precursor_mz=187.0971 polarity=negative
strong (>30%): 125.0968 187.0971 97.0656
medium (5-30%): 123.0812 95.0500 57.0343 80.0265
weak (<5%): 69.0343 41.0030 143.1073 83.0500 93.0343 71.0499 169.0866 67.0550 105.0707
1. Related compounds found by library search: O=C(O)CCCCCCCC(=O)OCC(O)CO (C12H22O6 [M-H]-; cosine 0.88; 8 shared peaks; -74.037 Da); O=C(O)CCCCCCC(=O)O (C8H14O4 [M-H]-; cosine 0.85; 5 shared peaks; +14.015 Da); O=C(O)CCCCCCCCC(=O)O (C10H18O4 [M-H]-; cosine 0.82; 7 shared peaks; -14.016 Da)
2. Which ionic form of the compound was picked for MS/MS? [M-H]-
3. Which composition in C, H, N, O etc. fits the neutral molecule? C9H16O4
4. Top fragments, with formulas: 125.0968 C8H13O-; 123.0812 C8H11O-; 97.0656 C6H9O-; 95.0500 C6H7O-; 69.0343 C4H5O-; 57.0343 C3H5O-; 41.0030 C2HO-
5. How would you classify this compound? Fatty Acyls / Fatty acids and conjugates
6. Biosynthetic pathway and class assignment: Fatty acids / Fatty Acids and Conjugates / Dicarboxylic acids
7. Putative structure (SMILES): O=C(O)CCCCCCCC(=O)O
8. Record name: azelaic acid
9. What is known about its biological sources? Homo sapiens, Fritillaria monantha, Fritillaria hupehensis
10. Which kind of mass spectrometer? Orbitrap ID-X, MSn scans merged into one pseudo-MS2
11. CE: merged NCE 20/30/40/60
